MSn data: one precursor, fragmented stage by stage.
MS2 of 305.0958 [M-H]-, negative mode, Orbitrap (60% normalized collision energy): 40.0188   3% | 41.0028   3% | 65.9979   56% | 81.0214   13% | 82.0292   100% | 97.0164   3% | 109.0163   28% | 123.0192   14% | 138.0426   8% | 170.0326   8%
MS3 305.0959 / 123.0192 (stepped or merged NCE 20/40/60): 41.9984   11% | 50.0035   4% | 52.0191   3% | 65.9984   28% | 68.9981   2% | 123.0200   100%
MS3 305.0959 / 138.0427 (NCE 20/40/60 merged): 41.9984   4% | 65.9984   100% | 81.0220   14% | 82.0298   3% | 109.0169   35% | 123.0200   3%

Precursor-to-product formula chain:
C15H17N2O3S-, minus C10H14OS gives C5H3N2O2-
C15H17N2O3S-, minus C9H11OS gives C6H6N2O2-
Elemental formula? C15H18N2O3S
Assigned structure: C1COCCC1(CNC(=O)c1cnoc1C)c1cccs1
